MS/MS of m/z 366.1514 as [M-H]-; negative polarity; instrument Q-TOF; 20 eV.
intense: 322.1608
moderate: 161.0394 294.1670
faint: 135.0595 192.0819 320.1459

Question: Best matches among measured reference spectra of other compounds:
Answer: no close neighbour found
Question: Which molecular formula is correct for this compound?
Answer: C22H22FNO3
Question: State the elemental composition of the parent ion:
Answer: C22H21FNO3-
Question: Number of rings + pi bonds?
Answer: 12
Question: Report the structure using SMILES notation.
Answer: O=C(C1CC1c1ccc(F)cc1)N1CCC(C(=O)O)(c2ccccc2)CC1
